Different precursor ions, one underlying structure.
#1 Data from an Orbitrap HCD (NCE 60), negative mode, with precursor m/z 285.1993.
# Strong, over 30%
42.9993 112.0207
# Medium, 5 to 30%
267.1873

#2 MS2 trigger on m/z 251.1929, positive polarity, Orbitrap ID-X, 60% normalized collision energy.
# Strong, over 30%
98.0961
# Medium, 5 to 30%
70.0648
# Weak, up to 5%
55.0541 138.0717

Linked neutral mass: 286.2066 from 285.1993 as [M-H]-; 286.2068 from 251.1929 as [M+H-2H2O]+
Question: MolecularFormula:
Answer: C13H27BN2O4
Question: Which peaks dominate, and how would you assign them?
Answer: from the [M+H-2H2O]+ precursor, 138.0717 C6H9BNO2+; 98.0961 C6H12N+; 70.0648 C4H8N+; 55.0541 C4H7+
Question: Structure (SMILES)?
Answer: NC(CCCCB(O)O)(CCN1CCCCC1)C(=O)O
Question: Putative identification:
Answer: Arginase inhibitor 1
